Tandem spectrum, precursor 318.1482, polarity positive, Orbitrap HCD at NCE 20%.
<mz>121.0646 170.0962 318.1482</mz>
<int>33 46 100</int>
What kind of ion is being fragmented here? [M+H]+. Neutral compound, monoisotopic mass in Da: 317.1416. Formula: C21H19NO2. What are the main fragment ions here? 170.0962 C12H12N+, 121.0646 C8H9O+. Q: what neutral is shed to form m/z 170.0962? C9H8O2. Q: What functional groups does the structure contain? amide; methoxy; benzene ring. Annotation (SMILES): COc1ccc(CC(=O)N(c2ccccc2)c2ccccc2)cc1.
